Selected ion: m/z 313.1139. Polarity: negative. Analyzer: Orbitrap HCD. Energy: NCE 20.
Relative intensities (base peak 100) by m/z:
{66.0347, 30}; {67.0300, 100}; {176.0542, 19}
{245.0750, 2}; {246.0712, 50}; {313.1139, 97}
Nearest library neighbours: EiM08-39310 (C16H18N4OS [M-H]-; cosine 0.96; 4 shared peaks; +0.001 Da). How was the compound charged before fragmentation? [M-H]-. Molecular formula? C16H18N4OS. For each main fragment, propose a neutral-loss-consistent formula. 246.0712 C12H12N3OS-, 176.0542 C10H10NS-, 67.0300 C3H3N2-, 66.0347 C4H4N-. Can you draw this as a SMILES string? O=C(CC(c1ccsc1)n1cccc1)NCCn1cccn1.
